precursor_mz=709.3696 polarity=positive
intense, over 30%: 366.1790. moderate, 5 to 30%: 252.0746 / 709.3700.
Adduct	[2M+Na]+
Neutral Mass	343.1896
Formula	C19H25N3O3
Groups	amide, methoxy, benzene ring
Smiles	C1(N(C)C(=O)c2n[nH]c3ccccc3c2=O)CC(OC)C1(CC)CC
Instrument	Bruker timsTOF Pro 2
Collision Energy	20/40/60 eV combined
Ccs	273.4
